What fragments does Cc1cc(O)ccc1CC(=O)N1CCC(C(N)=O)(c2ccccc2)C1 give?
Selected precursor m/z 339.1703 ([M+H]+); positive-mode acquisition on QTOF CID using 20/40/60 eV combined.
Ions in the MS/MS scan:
major (30-100%): m/z 146.0974 [C10H12N+], 339.1708 [C20H23N2O3+], 121.0659 [C8H9O+], 191.1187 [C11H15N2O+]
moderate (5-30%): m/z 294.1496 [C19H20NO2+], 117.0709 [C9H9+], 91.0551 [C7H7+], 129.0710 [C10H9+], 77.0393 [C6H5+], 162.0921 [C10H12NO+]
minor (0-5%): m/z 115.0552 [C9H7+], 103.0549 [C8H7+]
Ion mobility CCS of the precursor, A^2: 182.2
